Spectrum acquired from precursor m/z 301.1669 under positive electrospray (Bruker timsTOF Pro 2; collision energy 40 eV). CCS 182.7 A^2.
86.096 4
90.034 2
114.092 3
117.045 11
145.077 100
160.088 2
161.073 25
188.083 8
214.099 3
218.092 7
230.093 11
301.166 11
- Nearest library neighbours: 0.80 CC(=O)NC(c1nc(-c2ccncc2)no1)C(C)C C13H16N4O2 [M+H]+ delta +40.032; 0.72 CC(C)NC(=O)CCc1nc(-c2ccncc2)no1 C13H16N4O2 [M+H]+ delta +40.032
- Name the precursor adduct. [M+H]+
- From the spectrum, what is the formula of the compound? C16H20N4O2
- formula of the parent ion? C16H21N4O2+
- Any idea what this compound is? (2R,6R)-2-[3-(4-cyclopropylpyridin-2-yl)-1,2,4-oxadiazol-5-yl]-4,6-dimethylmorpholine
- What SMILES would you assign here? CC1CN(C)CC(c2nc(-c3cc(C4CC4)ccn3)no2)O1
